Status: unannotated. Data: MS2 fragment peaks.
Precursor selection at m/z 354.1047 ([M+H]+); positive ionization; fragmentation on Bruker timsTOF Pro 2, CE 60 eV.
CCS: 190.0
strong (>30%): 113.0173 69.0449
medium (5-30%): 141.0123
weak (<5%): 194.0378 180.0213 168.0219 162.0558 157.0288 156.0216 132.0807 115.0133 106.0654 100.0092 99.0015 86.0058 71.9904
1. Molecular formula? C16H20ClN3O2S
2. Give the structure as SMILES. COc1cc(Cl)c(C)cc1NC(=O)CSc1nccn1C(C)C
